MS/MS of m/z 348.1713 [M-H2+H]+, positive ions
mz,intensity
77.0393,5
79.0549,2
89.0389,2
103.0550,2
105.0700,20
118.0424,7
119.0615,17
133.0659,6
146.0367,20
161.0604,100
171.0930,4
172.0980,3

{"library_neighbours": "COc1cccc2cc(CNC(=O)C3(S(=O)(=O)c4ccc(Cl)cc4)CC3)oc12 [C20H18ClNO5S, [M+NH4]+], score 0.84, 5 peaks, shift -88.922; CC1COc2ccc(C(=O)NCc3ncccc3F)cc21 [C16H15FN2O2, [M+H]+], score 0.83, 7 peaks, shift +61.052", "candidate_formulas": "C15H29Cl2N5 (-0.9 ppm), C21H23N3O2 (+1.9 ppm), C10H26ClF2N7O2 (-2.2 ppm), C11H21F2N9O2 (+3.0 ppm), C16H23F4N3O (+5.6 ppm); 40 CHNOPSFCl formulas within 10 ppm", "formula": "C21H23N3O2", "name": "1-[2-(1H-1,3-benzodiazol-2-yl)pyrrolidin-1-yl]-3-(2-methoxyphenyl)propan-1-one", "smiles": "N1(C(=O)CCc2ccccc2OC)CCCC1c1nc2ccccc2[nH]1", "instrument": "Bruker timsTOF Pro 2", "collision_energy": "40 eV", "ccs": "192.3"}
